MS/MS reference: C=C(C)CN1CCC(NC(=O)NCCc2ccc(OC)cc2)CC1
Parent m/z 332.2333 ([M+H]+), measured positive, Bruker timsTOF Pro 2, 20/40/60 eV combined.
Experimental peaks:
70.0654	2
79.0546	2
82.0655	8
84.0811	12
105.0707	5
108.0819	3
110.0971	5
123.1046	2
125.0716	9
135.0814	10
136.1127	6
138.1286	81
155.1553	30
181.1343	53
332.2340	100
Ion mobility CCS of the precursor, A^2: 177.2
